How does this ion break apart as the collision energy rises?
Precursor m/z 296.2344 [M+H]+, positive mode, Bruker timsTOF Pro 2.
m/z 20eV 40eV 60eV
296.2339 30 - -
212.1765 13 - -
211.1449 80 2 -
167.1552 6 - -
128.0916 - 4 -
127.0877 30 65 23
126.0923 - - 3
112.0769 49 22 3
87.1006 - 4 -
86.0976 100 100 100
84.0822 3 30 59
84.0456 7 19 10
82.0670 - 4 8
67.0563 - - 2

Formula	C16H29N3O2
Smiles	CCN(C(=O)NC1CCN(C(=O)CC(C)C)CC1)C1CC1
